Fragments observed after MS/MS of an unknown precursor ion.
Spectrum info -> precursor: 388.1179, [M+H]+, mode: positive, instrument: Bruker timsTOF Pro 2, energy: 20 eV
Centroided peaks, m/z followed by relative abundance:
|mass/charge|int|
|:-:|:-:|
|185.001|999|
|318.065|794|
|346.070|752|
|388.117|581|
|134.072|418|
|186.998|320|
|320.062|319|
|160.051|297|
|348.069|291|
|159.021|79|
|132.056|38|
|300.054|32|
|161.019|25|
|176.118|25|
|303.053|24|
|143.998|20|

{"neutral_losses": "C3H6 (propene) to 346.070", "formula": "C18H18ClN5O3", "rdbe": "12", "groups": "amide; methoxy; benzene ring; aryl chloride", "smiles": "c1nnnn1-c1cccc(NC(=O)c2cc(Cl)c(OC(C)C)c(OC)c2)c1"}
